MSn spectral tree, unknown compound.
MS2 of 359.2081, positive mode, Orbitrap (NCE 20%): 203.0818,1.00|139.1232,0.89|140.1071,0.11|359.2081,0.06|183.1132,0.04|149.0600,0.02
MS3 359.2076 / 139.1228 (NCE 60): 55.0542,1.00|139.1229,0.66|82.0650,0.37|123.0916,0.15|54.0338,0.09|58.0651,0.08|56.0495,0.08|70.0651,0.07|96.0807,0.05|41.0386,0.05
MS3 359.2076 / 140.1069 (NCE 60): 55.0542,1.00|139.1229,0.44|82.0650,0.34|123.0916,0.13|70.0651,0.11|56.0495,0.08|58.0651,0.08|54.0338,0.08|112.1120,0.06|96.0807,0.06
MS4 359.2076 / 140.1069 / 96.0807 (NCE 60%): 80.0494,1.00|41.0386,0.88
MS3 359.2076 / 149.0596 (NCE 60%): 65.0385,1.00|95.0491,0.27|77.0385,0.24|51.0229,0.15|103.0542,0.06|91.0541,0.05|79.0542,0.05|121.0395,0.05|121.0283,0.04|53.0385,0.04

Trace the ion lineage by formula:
C19H27N4O3+, minus C11H12N2O3 gives C8H15N2+
C19H27N4O3+, minus C11H13N3O2 gives C8H14NO+, minus C2H4O gives C6H10N+
Question: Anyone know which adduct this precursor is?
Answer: [M+H]+
Question: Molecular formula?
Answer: C19H26N4O3
Question: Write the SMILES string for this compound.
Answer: CC(CNC(=O)c1ccc2c(c1)NC(=O)CCN2C)N1CCCCC1=O
